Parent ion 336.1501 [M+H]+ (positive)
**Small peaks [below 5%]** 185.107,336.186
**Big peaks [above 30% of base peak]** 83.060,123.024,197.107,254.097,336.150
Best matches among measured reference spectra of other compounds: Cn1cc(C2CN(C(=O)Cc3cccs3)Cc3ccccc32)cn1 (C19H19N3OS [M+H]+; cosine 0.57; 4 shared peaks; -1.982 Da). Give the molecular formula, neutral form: C20H18FN3O. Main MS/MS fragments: 197.107 C13H13N2+; 123.024 C7H4FO+; 83.060 C4H7N2+. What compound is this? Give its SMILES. Cn1cc(C2CN(C(=O)c3ccccc3F)Cc3ccccc32)cn1. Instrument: Orbitrap ID-X. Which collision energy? NCE 20%.
